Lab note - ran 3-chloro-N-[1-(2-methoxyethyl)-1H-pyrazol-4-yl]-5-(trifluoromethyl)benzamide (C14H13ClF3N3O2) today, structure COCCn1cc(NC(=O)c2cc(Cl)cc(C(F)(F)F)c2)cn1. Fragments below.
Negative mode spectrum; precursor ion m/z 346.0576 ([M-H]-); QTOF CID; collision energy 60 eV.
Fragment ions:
DOMINANT [over 30%]: 108.020
INTERMEDIATE [5 to 30%]: 107.014
MINOR [up to 5%]: 107.011; 198.029; 178.986; 134.035; 178.994; 149.011; 245.996
CCS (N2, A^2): 179.8
